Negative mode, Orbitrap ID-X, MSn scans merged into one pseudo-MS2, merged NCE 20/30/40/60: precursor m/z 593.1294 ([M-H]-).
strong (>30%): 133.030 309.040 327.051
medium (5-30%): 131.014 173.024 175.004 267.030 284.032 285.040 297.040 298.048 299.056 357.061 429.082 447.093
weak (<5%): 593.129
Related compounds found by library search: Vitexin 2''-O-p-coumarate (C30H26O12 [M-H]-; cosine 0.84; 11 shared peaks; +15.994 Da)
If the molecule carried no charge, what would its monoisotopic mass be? 594.1373
Which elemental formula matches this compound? C30H26O13
Q: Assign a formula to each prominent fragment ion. 327.051 C17H11O7-, 309.040 C17H9O6-, 133.030 C8H5O2-
Class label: Phenylpropanoids and polyketides / Flavonoids
npclassifier: Shikimates and Phenylpropanoids / Flavonoids
Predicted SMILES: O=C(C=Cc1ccc(O)cc1)OC1C(c2c(O)cc(O)c3c(=O)cc(-c4ccc(O)c(O)c4)oc23)OC(CO)C(O)C1O
Can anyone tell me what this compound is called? Orientin-2''-O-p-trans-coumarate
Usual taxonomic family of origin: Fabaceae
